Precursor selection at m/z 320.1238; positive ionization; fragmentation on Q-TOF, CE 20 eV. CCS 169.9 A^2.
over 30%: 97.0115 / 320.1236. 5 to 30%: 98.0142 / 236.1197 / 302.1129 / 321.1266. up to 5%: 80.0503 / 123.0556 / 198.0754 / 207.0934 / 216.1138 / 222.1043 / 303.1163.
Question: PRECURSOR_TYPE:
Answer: [M+H]+
Question: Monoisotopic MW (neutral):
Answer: 319.1155
Question: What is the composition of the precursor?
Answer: C16H19FN3OS+
Question: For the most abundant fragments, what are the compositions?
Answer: 302.1129 C16H17FN3S+, 236.1197 C12H15FN3O+, 222.1043 C11H13FN3O+
Question: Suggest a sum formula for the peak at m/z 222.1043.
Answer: C11H13FN3O+
Question: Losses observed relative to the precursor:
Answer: H2O (water) to 302.1129
Question: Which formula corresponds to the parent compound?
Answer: C16H18FN3OS
Question: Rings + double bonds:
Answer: 9
Question: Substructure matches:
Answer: amide; tertiary amine; pyridine; pyrrolidine; thiophene
Question: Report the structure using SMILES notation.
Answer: O=C(NCC1CC(F)CN1Cc1cccs1)c1ccccn1
Question: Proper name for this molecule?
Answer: N-{[(2S,4S)-4-fluoro-1-[(thiophen-2-yl)methyl]pyrrolidin-2-yl]methyl}pyridine-2-carboxamide
